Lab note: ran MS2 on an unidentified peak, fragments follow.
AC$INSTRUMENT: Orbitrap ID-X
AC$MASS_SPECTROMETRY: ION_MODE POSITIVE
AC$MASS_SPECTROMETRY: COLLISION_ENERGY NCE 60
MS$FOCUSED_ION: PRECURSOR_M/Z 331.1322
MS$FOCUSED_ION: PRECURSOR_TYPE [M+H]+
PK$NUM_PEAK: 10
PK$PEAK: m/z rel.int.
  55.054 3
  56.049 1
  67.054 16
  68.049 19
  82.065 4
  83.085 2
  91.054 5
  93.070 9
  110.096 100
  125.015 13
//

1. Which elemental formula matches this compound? C17H19ClN4O
2. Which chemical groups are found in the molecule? amide; benzene ring; piperidine; pyrrolidine; aryl chloride
3. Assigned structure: O=C(Cc1ccc(Cl)cc1)N1C2CCC1CC(n1ccnn1)C2
